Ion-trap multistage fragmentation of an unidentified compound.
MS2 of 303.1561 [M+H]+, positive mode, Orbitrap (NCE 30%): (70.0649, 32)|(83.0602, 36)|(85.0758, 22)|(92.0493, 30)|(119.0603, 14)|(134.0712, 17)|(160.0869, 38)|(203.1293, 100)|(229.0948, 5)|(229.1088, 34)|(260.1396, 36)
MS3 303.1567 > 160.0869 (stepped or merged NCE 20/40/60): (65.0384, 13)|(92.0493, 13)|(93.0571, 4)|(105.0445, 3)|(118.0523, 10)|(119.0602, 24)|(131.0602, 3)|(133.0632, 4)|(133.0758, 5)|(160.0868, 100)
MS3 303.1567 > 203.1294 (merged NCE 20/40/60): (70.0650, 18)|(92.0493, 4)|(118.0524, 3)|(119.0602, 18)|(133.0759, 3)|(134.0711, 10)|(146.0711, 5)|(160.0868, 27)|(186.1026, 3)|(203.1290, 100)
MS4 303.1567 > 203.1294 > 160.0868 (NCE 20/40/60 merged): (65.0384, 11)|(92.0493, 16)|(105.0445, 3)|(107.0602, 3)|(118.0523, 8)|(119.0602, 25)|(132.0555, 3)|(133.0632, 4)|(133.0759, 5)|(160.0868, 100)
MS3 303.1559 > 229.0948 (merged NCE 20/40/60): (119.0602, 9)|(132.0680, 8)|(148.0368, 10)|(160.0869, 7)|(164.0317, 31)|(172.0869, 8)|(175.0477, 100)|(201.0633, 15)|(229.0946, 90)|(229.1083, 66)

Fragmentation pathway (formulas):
C14H19N6O2+ -(C3H8NO)-> C11H11N5O+
1. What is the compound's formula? C14H18N6O2
2. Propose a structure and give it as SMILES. CCOC(=O)N1CCN(c2nnnn2-c2ccccc2)CC1
